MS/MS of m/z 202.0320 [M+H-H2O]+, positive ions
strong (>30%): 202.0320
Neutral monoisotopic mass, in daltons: 219.0354. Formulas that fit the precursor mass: C11H9NO2S (-0.5 ppm), C5H8F3NO5 (-0.8 ppm), C6H10ClN5S (+3.4 ppm); 6 CHNOPSFCl formulas within 5 ppm. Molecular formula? C11H9NO2S. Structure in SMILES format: O=C(O)c1ncsc1Cc1ccccc1. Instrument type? Orbitrap ID-X. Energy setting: NCE 20.
